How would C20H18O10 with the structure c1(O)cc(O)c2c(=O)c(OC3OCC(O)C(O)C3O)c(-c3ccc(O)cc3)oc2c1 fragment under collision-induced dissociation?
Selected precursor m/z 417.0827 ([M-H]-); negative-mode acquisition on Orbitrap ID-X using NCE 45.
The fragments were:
<peaks>
- MZ:285.0391; int:0.20; annotation:C15H9O6-
- MZ:284.0312; int:1.00; annotation:C15H8O6-
- MZ:257.0446; int:0.02; annotation:C14H9O5-
- MZ:256.0366; int:0.09; annotation:C14H8O5-
- MZ:255.0287; int:0.59; annotation:C14H7O5-
- MZ:229.0498; int:0.03
- MZ:227.0343; int:0.28
</peaks>
